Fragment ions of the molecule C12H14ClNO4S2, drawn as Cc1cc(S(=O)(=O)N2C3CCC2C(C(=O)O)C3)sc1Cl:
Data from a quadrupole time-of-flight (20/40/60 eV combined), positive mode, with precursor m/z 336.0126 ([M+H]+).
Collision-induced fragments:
| m/z | Intensität | Zuordnung |
| ----- | ----- | ----- |
| 87.0000 | 28.3 |  |
| 118.9724 | 54.8 | C4H4ClS+ |
| 123.0689 | 11.8 | C7H9NO+ |
| 124.0761 | 13.1 | C7H10NO+ |
| 130.9725 | 23.3 | C5H4ClS+ |
| 146.9675 | 40.7 |  |
| 194.9345 | 100.0 | C5H4ClO2S2+ |
| 210.0150 | 5.6 |  |
| 238.0458 | 19.2 |  |
| 254.0410 | 20.1 |  |
| 261.9763 | 7.6 | C9H9ClNO2S2+ |
| 290.0079 | 12.1 | C11H13ClNO2S2+ |
| 318.0024 | 83.5 | C12H13ClNO3S2+ |
| 336.0130 | 6.9 | C12H15ClNO4S2+ |
Ion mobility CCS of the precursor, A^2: 165.0
